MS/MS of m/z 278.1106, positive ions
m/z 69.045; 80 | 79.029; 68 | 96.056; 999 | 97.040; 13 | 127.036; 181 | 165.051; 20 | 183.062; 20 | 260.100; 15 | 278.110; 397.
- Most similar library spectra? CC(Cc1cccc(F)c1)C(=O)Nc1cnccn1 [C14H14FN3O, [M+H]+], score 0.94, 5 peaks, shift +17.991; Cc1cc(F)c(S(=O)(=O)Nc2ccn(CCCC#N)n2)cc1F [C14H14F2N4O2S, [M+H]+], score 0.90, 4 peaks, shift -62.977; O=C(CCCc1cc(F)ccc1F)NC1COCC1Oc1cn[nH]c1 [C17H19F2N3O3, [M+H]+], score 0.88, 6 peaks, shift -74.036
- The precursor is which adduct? [M+H]+
- Neutral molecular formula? C14H13F2N3O
- SMILES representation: O=C(CCCc1ccc(F)c(F)c1)Nc1cnccn1
- Which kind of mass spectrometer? Bruker timsTOF Pro 2
- Which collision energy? 20/40/60 eV combined
- Collision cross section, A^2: 153.7
